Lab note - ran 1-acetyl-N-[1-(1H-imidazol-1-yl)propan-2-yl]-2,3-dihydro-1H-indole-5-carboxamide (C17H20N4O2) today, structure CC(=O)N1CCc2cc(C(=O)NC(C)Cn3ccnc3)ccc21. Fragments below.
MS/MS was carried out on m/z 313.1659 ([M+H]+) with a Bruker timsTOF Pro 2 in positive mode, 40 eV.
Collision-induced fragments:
118.065 52
146.061 999
188.071 496
203.119 289
245.129 613
